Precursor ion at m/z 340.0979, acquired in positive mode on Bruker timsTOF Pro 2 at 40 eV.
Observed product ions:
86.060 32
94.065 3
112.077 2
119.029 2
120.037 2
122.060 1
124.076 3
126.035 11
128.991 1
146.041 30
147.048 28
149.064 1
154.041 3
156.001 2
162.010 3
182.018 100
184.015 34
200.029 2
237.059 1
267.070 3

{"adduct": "[M+H]+", "neutral_mass": "339.0898", "precursor_ion": "C14H16ClFN5O2+", "fragments": "86.060 C4H8NO+", "formula": "C14H15ClFN5O2", "rdbe": "9", "groups": "amide; tertiary amine; benzene ring; morpholine; aryl fluoride; aryl chloride", "smiles": "NC(=O)C1COCCN1Cc1cn(-c2ccc(F)c(Cl)c2)nn1", "name": "4-{[1-(3-chloro-4-fluorophenyl)-1H-1,2,3-triazol-4-yl]methyl}morpholine-3-carboxamide"}
